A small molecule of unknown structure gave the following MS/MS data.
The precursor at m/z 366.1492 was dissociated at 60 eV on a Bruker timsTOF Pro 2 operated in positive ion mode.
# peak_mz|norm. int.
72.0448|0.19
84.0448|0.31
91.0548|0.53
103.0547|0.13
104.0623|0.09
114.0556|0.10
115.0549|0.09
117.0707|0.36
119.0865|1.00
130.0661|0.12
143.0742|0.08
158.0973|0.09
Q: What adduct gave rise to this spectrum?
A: [M+H]+
Q: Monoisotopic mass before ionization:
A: 365.1409
Q: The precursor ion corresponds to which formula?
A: C17H24N3O4S+
Q: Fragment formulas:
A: 119.0865 C9H11+, 117.0707 C9H9+, 91.0548 C7H7+, 84.0448 C4H6NO+, 72.0448 C3H6NO+
Q: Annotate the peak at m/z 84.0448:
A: C4H6NO+
Q: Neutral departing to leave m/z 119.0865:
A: C8H13N3O4S
Q: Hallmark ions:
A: 91.0548 = benzyl/tropylium
Q: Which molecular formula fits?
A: C17H23N3O4S
Q: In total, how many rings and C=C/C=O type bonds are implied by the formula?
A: 8
Q: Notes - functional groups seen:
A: sulfonamide; benzene ring; morpholine
Q: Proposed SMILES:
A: Cc1ccccc1C(C)Cc1nnc(C2CN(S(C)(=O)=O)CCO2)o1
